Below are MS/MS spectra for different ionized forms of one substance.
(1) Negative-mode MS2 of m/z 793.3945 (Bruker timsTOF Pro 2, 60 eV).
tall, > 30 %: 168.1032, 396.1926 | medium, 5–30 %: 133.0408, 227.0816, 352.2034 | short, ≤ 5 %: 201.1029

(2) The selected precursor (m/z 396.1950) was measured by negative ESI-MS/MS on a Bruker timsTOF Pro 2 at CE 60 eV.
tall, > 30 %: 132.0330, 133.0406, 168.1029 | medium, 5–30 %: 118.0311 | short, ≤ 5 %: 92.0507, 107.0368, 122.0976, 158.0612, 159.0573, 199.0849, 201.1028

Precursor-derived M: 397.2009 from 793.3945 as [2M-H]-; 397.2023 from 396.1950 as [M-H]-.
{"formula": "C22H27N3O4", "fragments": "from the [2M-H]- precursor, 396.1926 C22H26N3O4-; 352.2034 C21H26N3O2-; 227.0816 C13H11N2O2-; 168.1032 C9H14NO2-; 133.0408 C7H5N2O-", "name": "1-[1-(1,3-benzoxazol-2-yl)piperidine-4-carbonyl]-octahydro-1H-indole-2-carboxylic acid", "smiles": "c12ccccc1nc(N1CCC(C(=O)N3C(C(=O)O)CC4CCCCC43)CC1)o2"}
